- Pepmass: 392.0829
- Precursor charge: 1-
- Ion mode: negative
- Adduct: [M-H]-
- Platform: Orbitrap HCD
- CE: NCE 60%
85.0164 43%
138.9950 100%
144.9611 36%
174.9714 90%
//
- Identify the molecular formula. C20H21Cl2NO3
- Which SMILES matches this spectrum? O=C(NCC1(c2ccccc2)CCOCC1)C(O)c1cc(Cl)cc(Cl)c1
